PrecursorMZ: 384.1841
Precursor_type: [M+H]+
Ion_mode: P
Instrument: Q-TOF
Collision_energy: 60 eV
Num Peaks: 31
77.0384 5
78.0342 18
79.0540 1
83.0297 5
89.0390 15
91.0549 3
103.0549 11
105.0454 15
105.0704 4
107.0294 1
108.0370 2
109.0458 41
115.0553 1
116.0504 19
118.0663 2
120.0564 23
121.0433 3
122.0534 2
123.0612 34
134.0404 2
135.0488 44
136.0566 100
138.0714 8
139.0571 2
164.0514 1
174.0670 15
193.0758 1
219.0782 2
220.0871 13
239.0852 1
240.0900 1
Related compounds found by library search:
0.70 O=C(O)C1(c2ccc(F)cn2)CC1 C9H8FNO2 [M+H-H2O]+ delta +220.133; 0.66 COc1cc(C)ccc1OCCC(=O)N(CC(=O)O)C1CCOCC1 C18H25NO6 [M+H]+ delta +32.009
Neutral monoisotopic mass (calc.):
383.1758
What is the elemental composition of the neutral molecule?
C20H22FN5O2
Determine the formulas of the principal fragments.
138.0714 C8H9FN+, 136.0566 C8H7FN+, 135.0488 C8H6FN+, 123.0612 C8H8F+, 109.0458 C7H6F+, 89.0390 C7H5+, 78.0342 C5H4N+, 77.0384 C6H5+
Substructures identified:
amide, tertiary amine, benzene ring, pyridine, aryl fluoride
Molecule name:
N-({3-[(dimethylamino)methyl]-4-fluorophenyl}methyl)-3-[3-(pyridin-2-yl)-1,2,4-oxadiazol-5-yl]propanamide
Structure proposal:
CN(C)Cc1cc(CNC(=O)CCc2nc(-c3ccccn3)no2)ccc1F
